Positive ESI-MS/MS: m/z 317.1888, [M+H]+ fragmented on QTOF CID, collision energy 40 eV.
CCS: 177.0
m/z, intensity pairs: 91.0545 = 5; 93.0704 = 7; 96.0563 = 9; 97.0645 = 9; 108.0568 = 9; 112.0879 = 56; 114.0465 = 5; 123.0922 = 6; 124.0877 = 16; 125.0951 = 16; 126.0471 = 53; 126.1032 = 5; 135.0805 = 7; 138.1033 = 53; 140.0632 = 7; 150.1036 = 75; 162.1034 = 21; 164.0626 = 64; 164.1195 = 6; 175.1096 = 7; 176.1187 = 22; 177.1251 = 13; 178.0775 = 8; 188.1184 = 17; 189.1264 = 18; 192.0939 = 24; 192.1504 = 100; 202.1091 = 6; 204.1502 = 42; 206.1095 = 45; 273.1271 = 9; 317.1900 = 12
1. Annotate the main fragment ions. 206.1095 C11H13FN3+; 204.1502 C12H18N3+; 192.1504 C11H18N3+; 164.0626 C8H7FN3+; 150.1036 C8H12N3+; 138.1033 C7H12N3+; 126.0471 C5H5FN3+; 112.0879 C5H10N3+
2. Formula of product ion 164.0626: C8H7FN3+
3. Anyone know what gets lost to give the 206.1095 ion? C5H9N3
4. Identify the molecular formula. C16H21FN6
5. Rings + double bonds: 9
6. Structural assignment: N1(c2cc(F)ncn2)CC(c2nc(C(C)C)n[nH]2)C(C2CC2)C1
